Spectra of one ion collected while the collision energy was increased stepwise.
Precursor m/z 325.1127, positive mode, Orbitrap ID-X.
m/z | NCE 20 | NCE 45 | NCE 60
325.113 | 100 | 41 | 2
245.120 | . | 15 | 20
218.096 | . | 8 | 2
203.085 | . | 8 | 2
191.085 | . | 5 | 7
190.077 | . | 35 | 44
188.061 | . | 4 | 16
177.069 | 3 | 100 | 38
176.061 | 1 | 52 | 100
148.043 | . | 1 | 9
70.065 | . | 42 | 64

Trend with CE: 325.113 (C14H18FN4O2S+) dominant early, 176.061 (C9H7FN3+) dominant late.
Adduct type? [M+H]+. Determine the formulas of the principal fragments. 245.120 C13H14FN4+; 190.077 C10H9FN3+; 188.061 C10H7FN3+; 177.069 C6H13N2O2S+; 176.061 C9H7FN3+; 70.065 C4H8N+. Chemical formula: C14H17FN4O2S. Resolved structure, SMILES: CN(C1CCN(c2ncnc3ccc(F)cc23)C1)S(C)(=O)=O. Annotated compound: N-[1-(6-fluoroquinazolin-4-yl)pyrrolidin-3-yl]-N-methylmethanesulfonamide.
